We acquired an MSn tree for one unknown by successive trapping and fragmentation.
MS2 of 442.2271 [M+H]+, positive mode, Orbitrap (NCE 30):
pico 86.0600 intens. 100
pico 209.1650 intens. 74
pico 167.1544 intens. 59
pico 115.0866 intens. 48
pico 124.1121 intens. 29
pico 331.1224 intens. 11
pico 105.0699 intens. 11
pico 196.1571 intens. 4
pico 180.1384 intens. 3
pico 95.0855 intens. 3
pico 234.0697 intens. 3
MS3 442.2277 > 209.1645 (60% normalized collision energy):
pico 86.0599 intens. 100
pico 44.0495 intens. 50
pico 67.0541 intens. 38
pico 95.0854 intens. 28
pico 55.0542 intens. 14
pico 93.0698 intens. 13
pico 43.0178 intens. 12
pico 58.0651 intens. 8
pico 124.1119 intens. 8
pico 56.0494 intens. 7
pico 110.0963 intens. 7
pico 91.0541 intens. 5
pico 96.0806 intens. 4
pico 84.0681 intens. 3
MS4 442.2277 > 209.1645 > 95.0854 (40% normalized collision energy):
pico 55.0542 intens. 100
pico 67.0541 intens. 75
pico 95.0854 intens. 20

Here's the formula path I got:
C23H32N5O2S+ -(C11H11N3OS)-> C12H21N2O+ -(C5H10N2O)-> C7H11+
FORMULA: C23H31N5O2S
SMILES: C1CN(C(C)=O)C2(CCCCC2)CN1Cc1nnc(C(=O)NCc2ccc(C)cc2)s1
